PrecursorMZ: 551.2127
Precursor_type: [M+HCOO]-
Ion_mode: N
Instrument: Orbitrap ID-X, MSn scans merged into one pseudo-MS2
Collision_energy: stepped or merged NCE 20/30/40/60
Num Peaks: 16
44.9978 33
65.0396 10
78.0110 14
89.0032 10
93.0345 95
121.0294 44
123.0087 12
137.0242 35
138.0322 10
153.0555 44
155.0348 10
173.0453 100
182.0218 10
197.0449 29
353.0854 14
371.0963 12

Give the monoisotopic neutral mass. 506.2152. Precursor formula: C27H35O12-. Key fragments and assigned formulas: 153.0555 C8H9O3-; 121.0294 C7H5O2-; 93.0345 C6H5O-; 78.0110 C5H2O-; 65.0396 C5H5-; 44.9978 CHO2-. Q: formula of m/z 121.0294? C7H5O2-. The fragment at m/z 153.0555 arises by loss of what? C19H26O9. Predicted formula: C26H34O10. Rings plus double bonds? 10. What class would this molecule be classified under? 2-arylbenzofuran flavonoids. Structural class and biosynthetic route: Shikimates and Phenylpropanoids; Lignans. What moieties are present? alcohol; methoxy; glycoside; benzene ring. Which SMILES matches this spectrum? COc1cc(C2Oc3c(OC)cc(CCCO)cc3C2CO)ccc1OC1OC(C)C(O)C(O)C1O. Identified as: Icariside E4. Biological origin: Acer truncatum, Acer saccharum.
